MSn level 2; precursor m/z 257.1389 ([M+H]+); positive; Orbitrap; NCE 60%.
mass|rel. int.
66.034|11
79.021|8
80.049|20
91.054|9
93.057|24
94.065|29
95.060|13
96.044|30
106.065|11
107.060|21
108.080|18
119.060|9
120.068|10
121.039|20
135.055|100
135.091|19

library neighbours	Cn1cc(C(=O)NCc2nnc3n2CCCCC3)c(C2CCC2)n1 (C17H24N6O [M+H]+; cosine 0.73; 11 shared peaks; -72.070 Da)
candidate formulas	C14H24S2 (-1.2 ppm), C10H21FO6 (-2.3 ppm), C14H16N4O (-3.1 ppm), C6H18ClFN8 (-4.2 ppm); 8 CHNOPSFCl formulas within 5 ppm
formula	C14H16N4O
groups	amide, pyridine, pyrazole
smiles	Cn1ncc(C2CCC2)c1C(=O)Nc1ccncc1
name	4-cyclobutyl-1-methyl-N-(pyridin-4-yl)-1H-pyrazole-5-carboxamide
